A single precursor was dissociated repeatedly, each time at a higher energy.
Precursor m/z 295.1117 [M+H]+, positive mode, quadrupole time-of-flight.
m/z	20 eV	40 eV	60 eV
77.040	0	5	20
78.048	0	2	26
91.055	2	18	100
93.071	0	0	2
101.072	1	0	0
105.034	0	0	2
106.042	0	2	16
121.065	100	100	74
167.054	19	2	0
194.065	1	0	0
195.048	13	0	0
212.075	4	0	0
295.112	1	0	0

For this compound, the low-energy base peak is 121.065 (C8H9O+) and the high-energy base peak is 91.055 (C7H7+).
1. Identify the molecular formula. C14H18N2O3S
2. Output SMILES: C=CCNC(=O)NC(=O)CSCc1cccc(OC)c1
